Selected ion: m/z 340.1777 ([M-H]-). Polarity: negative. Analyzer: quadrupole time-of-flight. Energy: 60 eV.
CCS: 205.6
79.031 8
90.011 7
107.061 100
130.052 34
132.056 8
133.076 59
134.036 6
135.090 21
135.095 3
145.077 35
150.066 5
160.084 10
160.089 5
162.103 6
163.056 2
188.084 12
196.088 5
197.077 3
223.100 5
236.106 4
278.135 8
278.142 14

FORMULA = C18H23N5O2
FRAGMENTS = 278.142 C16H16N5-; 145.077 C9H9N2-; 133.076 C8H9N2-; 130.052 C8H6N2-; 107.061 C6H7N2-
GROUPS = amide; pyrazole; pyrimidine
SMILES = CCc1ncc2c(n1)CCN(C(=O)c1n[nH]c3c1CC(C)OC3C)C2
